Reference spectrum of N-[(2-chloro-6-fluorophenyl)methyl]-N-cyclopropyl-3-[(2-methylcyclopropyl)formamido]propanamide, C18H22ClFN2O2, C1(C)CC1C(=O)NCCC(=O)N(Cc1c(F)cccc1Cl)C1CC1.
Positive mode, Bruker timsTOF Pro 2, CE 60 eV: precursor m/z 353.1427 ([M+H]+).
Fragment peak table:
Tall (over 30%): 83.049 143.007
Short (up to 5%): 107.030 108.037
